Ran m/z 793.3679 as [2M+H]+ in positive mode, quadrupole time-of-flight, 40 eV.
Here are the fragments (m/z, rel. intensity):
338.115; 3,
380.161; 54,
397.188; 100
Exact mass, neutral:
396.1798
Best-fit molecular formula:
C21H24N4O4
